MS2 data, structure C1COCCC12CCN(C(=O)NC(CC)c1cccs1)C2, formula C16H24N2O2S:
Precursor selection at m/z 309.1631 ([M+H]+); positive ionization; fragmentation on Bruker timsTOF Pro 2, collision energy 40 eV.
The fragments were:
large [>30%]: 97.0111 [C5H5S+],125.0423 [C7H9S+]. medium [5-30%]: 138.0917 [C8H12NO+],168.1023 [C9H14NO2+],185.1287 [C9H17N2O2+],91.0546 [C7H7+],150.0917 [C9H12NO+],142.1233 [C8H16NO+],79.0550 [C6H7+],107.0861 [C8H11+],81.0709 [C6H9+]. small [<5%]: 95.0864 [C7H11+],122.0964 [C8H12N+].
Ion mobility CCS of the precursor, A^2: 175.6
